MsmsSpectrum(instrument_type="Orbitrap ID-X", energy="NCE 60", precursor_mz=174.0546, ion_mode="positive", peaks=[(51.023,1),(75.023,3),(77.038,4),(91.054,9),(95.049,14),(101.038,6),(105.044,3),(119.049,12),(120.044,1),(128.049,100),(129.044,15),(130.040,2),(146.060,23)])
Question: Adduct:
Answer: [M+H]+
Question: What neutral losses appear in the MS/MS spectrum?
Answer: CO (carbon monoxide) to 146.060, CH2O2 (formic acid (or H2O + CO)) to 128.049
Question: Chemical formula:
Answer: C10H7NO2
Question: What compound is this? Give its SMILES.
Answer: O=C(O)c1nccc2ccccc12
Question: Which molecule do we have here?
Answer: Isoquinoline-1-carboxylic acid
